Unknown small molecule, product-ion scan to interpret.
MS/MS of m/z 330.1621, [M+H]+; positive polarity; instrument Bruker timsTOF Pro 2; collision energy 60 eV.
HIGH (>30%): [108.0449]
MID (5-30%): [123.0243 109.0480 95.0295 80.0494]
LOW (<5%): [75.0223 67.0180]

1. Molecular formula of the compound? C18H20FN3O2
2. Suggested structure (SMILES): Cc1[nH]ccc1C(=O)NC1CCN(C(=O)c2ccccc2F)CC1
